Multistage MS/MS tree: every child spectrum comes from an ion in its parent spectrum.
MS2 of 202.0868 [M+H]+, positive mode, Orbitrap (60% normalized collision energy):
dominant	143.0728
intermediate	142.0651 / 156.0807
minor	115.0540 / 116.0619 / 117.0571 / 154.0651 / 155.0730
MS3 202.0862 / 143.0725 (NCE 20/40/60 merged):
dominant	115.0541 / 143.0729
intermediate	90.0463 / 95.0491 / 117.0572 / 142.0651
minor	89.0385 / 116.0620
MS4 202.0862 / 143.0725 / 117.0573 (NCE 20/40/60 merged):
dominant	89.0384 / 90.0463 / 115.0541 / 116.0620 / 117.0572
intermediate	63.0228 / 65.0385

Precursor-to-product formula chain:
C12H12NO2+, minus C2H3O2 gives C10H9N+, minus C2H2 gives C8H7N+
formula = C12H11NO2
name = 4-quinolinepropanoic acid
smiles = O=C(O)CCc1ccnc2ccccc12
